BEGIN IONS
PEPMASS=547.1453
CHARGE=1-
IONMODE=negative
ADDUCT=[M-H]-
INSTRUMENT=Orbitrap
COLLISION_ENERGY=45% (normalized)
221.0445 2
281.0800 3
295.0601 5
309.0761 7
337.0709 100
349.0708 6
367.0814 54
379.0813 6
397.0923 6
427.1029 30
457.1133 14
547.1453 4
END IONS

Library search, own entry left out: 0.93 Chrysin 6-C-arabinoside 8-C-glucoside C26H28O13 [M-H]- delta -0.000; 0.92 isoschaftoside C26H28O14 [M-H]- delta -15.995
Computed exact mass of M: 548.1530
Formula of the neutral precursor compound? C26H28O13
Interpreted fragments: 427.1029 C22H19O9-; 367.0814 C20H15O7-; 337.0709 C19H13O6-
Biosynthetic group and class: Shikimates and Phenylpropanoids > Flavonoids > Flavones
Detected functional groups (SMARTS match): phenol; alcohol; benzene ring
What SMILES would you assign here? O=c1cc(-c2ccccc2)oc2c(C3OCC(O)C(O)C3O)c(O)c(C3OC(CO)C(O)C(O)C3O)c(O)c12
Identified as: Chrysin 6-C-glucoside 8-C-arabinoside
Known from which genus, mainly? Scutellaria
